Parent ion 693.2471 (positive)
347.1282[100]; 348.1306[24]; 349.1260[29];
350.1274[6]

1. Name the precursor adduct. [2M+H]+
2. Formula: C17H19ClN4O2
3. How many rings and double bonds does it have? 10
4. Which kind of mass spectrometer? Bruker timsTOF Pro 2
5. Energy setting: 20 eV
6. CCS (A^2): 248.1
